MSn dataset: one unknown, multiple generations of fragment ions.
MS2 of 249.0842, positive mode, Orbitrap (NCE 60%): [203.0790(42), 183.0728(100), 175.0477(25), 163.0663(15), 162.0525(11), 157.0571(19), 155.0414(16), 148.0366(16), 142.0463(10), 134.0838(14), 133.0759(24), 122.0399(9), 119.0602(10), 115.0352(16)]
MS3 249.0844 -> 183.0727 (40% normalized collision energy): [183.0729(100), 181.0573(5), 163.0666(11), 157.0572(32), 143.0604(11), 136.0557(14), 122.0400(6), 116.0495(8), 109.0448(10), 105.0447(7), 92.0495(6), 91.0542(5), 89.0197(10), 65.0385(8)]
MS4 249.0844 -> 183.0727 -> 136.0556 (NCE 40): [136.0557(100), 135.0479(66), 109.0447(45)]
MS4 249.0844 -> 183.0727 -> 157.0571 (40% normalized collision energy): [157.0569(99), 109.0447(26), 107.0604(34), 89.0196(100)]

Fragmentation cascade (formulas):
C10H12F3N2O2+ -(CH3FO2)-> C9H9F2N2+ -(CH2FN)-> C8H7FN+
C10H12F3N2O2+ -(CH3FO2)-> C9H9F2N2+ -(C2H2)-> C7H7F2N2+
ADDUCT	[M+H]+
FORMULA	C10H11F3N2O2
SMILES	CC(C(=O)O)n1nc(C(F)(F)F)c2c1CCC2
